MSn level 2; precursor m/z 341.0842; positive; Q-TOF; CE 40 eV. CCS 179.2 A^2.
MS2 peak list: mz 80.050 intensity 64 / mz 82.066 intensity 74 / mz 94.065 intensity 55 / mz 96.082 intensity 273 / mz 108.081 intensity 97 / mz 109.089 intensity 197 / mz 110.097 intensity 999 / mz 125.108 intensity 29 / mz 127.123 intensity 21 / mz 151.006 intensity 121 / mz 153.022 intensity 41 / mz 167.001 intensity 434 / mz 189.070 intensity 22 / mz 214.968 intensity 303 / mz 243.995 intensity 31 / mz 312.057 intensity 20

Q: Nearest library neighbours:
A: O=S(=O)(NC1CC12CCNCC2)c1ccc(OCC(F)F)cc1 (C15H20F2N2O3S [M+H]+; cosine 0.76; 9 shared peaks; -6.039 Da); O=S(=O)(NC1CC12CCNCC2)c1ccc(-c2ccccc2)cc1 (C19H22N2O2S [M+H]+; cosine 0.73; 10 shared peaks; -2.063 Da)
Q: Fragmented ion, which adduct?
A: [M+H]+
Q: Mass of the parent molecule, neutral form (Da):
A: 340.0761
Q: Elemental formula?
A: C14H17ClN4O2S
Q: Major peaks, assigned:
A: 214.968 C7H4ClN2O2S+, 151.006 C7H4ClN2+, 110.097 C7H12N+, 109.089 C7H11N+, 108.081 C7H10N+, 96.082 C6H10N+, 82.066 C5H8N+, 80.050 C5H6N+
Q: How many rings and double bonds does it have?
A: 8
Q: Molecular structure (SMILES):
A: O=S(=O)(c1c[nH]c2ncc(Cl)cc12)N1CCC2(CCCN2)C1
Q: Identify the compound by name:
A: 7-({5-chloro-1H-pyrrolo[2,3-b]pyridin-3-yl}sulfonyl)-1,7-diazaspiro[4.4]nonane
